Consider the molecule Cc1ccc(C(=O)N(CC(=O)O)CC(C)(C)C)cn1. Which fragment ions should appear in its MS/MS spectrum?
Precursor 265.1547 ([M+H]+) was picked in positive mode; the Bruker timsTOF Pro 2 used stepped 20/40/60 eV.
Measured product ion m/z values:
	92.0498;12 "C6H6N+"
	93.0576;31 "C6H7N+"
	94.0652;13 "C6H8N+"
	121.0764;7 "C7H9N2+"
	122.0610;17 "C7H8NO+"
	138.0553;16 "C7H8NO2+"
	149.0714;31 "C8H9N2O+"
	265.1553;100 "C14H21N2O3+"
